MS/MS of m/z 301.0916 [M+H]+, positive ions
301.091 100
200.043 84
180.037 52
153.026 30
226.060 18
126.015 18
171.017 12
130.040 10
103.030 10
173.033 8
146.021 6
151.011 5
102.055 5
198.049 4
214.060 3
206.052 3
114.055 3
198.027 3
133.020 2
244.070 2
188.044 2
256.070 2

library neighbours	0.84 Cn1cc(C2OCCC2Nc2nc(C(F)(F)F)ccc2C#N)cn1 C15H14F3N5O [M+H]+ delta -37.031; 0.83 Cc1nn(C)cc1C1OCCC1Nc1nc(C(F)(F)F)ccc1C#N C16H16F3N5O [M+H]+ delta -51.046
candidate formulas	C9H21ClN4OS2 (-0.7 ppm), C12H11F3N4O2 (+3.0 ppm), C9H20N2O5S2 (+9.9 ppm); 47 CHNOPSFCl formulas within 10 ppm
formula	C12H11F3N4O2
precursor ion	C12H12F3N4O2+
smiles	N#Cc1ccc(C(F)(F)F)nc1N1CC(OCC(N)=O)C1
instrument	Bruker timsTOF Pro 2
collision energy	stepped 20/40/60 eV
